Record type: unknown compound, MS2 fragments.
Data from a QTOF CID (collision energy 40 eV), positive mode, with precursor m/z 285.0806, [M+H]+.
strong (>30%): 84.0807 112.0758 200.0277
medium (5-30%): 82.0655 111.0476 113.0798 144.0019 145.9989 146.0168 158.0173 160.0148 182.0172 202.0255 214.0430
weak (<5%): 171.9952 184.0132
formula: C13H14ClFN2O2
smiles: c1cc(F)c(Cl)cc1NC(=O)C1CCC(=O)N(C)C1
name: N-(3-chloro-4-fluorophenyl)-1-methyl-6-oxopiperidine-3-carboxamide
